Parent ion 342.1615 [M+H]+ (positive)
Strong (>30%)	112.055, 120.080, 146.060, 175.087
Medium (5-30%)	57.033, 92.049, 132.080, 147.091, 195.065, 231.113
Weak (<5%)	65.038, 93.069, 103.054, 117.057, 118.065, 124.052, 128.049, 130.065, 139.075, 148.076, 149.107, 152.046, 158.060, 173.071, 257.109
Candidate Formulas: C19H20FN3O2 (+0.8 ppm), C11H27N5O3S2 (-3.8 ppm), C9H21F2N9OS (-4.6 ppm); 23 CHNOPSFCl formulas within 5 ppm
Formula: C19H20FN3O2
Precursor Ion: C19H21FN3O2+
Smiles: O=C(CC)N1CCc2ccc(NC(=O)Nc3ccccc3F)cc2C1
Instrument: Orbitrap ID-X
Collision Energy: 60% (normalized)
